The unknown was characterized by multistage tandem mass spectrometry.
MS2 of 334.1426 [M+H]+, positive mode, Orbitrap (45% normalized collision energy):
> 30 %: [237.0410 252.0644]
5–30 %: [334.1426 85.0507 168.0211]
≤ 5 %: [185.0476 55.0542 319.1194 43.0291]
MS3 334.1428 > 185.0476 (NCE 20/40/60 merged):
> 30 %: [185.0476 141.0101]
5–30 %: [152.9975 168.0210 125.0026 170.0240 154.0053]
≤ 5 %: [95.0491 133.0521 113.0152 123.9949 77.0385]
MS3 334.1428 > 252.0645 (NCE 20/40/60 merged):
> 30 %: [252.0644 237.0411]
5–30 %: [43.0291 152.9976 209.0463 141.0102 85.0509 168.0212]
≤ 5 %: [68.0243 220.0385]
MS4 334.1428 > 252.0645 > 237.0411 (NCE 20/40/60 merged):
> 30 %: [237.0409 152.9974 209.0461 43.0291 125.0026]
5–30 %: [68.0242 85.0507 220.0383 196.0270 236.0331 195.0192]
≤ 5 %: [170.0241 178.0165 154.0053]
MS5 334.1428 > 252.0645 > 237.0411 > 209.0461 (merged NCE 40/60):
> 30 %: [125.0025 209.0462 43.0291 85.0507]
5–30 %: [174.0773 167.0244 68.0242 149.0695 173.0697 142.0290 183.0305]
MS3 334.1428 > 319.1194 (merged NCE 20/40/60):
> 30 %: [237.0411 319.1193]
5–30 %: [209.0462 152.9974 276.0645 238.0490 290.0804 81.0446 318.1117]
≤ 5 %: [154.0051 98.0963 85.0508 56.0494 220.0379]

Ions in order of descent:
C16H21ClN5O+ -(C6H10)-> C10H11ClN5O+ -(CH3)-> C9H8ClN5O+ -(CO)-> C8H8ClN5+
C16H21ClN5O+ -(CH3)-> C15H18ClN5O+
1. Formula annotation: C16H20ClN5O
2. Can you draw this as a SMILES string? COc1ccc(Cl)cc1-c1nc(N)nc(NC2CCCCC2)n1
